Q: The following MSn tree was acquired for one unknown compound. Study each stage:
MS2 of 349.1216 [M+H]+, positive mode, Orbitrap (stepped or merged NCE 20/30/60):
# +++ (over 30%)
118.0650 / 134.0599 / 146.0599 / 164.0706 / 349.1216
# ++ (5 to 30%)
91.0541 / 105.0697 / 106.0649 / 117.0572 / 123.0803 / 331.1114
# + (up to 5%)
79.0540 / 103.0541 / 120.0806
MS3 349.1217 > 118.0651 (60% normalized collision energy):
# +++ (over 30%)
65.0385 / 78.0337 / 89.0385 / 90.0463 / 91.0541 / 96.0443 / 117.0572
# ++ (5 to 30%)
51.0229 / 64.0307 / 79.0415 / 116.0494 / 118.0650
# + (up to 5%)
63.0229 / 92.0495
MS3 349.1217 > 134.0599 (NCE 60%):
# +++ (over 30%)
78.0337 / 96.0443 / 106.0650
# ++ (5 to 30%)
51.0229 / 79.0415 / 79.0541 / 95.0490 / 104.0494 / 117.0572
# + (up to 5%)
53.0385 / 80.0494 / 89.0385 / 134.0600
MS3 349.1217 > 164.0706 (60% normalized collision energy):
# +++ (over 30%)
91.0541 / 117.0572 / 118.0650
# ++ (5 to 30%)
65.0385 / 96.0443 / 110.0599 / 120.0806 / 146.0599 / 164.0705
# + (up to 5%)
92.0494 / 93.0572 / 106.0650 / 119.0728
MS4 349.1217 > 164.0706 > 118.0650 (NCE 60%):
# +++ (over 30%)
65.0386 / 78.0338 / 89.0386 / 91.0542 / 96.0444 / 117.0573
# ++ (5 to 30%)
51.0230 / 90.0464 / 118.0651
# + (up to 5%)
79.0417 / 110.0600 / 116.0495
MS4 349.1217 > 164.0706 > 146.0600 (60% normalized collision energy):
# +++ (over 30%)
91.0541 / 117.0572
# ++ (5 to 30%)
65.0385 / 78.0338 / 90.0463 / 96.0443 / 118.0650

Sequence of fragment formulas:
C17H21N2O4S+ -(C9H13NO4S)-> C8H8N+
C17H21N2O4S+ -(C9H13NO3S)-> C8H8NO+
C17H21N2O4S+ -(C8H11NO2S)-> C9H10NO2+ -(CH2O2)-> C8H8N+
C17H21N2O4S+ -(C8H11NO2S)-> C9H10NO2+ -(H2O)-> C9H8NO+
FORMULA	C17H20N2O4S
SMILES	c1(C)ccc(C)cc1S(=O)(=O)NCC(Cc1ccccn1)C(=O)O
